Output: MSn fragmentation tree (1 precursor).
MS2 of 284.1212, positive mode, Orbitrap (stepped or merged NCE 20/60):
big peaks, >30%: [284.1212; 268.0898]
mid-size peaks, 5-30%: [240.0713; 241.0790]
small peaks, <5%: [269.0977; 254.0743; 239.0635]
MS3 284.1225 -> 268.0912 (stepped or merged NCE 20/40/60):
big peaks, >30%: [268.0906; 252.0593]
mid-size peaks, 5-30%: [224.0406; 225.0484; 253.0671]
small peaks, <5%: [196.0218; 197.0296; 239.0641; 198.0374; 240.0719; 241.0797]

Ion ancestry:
C16H18N3S+ -(CH4)-> C15H14N3S+
Adduct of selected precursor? [M]+. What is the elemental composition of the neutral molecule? C16H18N3S+. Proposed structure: CN(C)c1ccc2nc3ccc(=[N+](C)C)cc-3sc2c1.
